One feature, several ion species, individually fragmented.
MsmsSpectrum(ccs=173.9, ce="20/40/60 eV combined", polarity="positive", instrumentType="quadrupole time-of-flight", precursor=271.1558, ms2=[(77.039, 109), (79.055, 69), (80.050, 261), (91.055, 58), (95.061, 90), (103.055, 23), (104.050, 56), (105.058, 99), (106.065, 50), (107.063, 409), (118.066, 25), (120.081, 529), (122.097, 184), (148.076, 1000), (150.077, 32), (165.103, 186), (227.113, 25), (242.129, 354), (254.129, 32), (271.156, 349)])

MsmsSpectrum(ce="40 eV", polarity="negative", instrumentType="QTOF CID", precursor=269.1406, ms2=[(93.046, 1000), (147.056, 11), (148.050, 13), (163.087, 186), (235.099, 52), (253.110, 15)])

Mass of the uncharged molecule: 270.1485 from 271.1558 as [M+H]+, 270.1479 from 269.1406 as [M-H]-.
Formula: C15H18N4O
Fragments: from the [M+H]+ precursor, 242.129 C14H16N3O+; 165.103 C9H13N2O+; 148.076 C9H10NO+; 120.081 C8H10N+; 80.050 C5H6N+
Smiles: CN(C)c1cccc(C(=O)N2CCc3nc[nH]c3C2)c1
